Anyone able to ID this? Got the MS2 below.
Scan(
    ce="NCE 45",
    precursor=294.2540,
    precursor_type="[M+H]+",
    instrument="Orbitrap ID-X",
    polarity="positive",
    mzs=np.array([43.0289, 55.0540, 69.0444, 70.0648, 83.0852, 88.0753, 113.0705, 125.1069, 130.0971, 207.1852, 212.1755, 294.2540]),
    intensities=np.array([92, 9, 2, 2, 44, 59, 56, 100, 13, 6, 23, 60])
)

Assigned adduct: [M+H]+. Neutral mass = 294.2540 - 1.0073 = 293.2467 Da.
Considering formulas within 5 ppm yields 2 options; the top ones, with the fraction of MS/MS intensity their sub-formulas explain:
C17H31N3O 0.0 ppm, 100%
C14H32FN3O2 -3.9 ppm, 15%
Final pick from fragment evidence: C17H31N3O, at 0.0 ppm, RDBE 4.
Diagnostic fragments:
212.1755 C11H22N3O+, loss of C6H10
130.0971 C5H12N3O+, loss of C12H20
125.1069 C7H13N2+, loss of C10H19NO
113.0705 C5H9N2O+, loss of C12H23N
88.0753 C4H10NO+, loss of C13H22N2
83.0852 C6H11+, loss of C11H21N3O
55.0540 C4H7+, loss of C13H25N3O
Record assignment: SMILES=C1CCC(N=C(NC2CCCCC2)N2CCOCC2)CC1; formula=C17H31N3O
